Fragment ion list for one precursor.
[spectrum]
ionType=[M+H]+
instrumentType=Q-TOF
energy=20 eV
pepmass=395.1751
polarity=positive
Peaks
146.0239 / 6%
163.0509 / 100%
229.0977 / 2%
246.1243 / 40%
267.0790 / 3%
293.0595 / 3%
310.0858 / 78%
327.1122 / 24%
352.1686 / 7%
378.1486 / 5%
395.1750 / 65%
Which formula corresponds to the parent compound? C18H26N4O4S. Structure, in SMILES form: NC(=O)Nc1cccc(C(=O)N2CCCC(S(=O)(=O)NC3CCCC3)C2)c1.
